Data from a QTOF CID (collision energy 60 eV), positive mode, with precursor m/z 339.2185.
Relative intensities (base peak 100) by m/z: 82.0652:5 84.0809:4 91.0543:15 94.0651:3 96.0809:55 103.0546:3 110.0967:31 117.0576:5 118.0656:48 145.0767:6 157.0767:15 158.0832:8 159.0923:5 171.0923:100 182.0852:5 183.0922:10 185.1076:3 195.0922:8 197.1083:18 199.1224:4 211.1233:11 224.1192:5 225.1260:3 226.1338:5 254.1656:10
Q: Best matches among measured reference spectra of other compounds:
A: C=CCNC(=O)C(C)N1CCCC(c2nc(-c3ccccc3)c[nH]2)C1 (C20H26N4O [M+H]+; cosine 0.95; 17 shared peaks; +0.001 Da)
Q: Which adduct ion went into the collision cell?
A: [M+H]+
Q: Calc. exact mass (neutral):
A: 338.2107
Q: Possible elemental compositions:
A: C20H26N4O (+1.7 ppm), C17H27FN4O2 (-1.7 ppm), C19H31ClN2O (-3.7 ppm), C16H34O5S (-4.4 ppm), C13H31N4O4P (+8.7 ppm); 25 CHNOPSFCl formulas within 10 ppm
Q: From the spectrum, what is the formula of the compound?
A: C20H26N4O
Q: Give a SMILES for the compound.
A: [nH]1cc(-c2ccccc2)nc1C1CCCN(C(C)C(=O)NC2CC2)C1
